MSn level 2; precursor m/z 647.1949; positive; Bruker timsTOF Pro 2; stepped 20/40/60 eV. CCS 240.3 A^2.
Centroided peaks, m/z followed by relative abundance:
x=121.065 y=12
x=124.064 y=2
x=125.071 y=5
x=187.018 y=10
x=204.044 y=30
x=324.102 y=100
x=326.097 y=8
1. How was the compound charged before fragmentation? [2M+H]+
2. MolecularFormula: C14H17N3O4S
3. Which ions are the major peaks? 125.071 C6H9N2O+, 121.065 C8H9O+
4. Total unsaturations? 8
5. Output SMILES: CC(NS(=O)(=O)c1cnn2c1OCCC2)c1cccc(O)c1
